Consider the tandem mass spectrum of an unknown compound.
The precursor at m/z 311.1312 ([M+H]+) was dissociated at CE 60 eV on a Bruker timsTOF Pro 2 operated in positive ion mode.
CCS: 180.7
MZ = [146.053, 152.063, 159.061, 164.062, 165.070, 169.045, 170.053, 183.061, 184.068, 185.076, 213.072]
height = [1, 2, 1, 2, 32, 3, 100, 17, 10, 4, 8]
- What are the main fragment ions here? 213.072 C14H10FO+, 184.068 C13H9F+, 183.061 C13H8F+, 170.053 C12H7F+, 165.070 C13H9+
- Anyone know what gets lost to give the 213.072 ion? C3H6N4
- Formula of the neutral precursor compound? C17H15FN4O
- What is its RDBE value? 12
- Key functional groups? amide; benzene ring; aryl fluoride
- Resolved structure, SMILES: Cc1ccc(-c2ccc(C(=O)NCc3nnc[nH]3)c(F)c2)cc1
